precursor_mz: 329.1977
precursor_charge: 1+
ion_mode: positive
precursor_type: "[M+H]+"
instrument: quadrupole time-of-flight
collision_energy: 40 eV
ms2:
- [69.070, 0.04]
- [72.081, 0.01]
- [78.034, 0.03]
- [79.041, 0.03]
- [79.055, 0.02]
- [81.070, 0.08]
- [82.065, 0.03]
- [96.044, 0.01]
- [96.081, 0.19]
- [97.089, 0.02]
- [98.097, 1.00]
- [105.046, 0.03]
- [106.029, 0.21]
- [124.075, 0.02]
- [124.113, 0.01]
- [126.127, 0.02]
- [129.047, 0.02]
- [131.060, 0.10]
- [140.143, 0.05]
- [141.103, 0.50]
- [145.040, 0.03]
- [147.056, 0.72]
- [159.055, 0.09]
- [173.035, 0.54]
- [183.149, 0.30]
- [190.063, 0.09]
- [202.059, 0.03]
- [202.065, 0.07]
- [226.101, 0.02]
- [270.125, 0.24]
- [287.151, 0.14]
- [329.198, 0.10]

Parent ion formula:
C18H25N4O2+
Which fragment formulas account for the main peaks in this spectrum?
287.151 C15H19N4O2+, 270.125 C15H16N3O2+, 183.149 C10H19N2O+, 173.035 C9H5N2O2+, 147.056 C8H7N2O+, 141.103 C7H13N2O+, 98.097 C6H12N+, 96.081 C6H10N+
Which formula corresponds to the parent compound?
C18H24N4O2
What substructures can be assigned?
amide, tertiary amine, pyridine, pyrrolidine
Report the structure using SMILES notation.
CC(C)N1CCC(CCNC(=O)c2cc(-c3cccnc3)on2)C1
Name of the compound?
N-{2-[1-(propan-2-yl)pyrrolidin-3-yl]ethyl}-5-(pyridin-3-yl)-1,2-oxazole-3-carboxamide
